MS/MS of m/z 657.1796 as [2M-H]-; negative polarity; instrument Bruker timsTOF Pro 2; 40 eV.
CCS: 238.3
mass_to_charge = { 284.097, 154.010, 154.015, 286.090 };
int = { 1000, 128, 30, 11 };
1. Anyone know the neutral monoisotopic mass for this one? 329.0933
2. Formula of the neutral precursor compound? C14H19NO6S
3. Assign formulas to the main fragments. 154.010 C7H6O2S-
4. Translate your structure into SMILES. c1(CC(=O)O)ccc(S(=O)(=O)N(C)CC2COCCO2)cc1
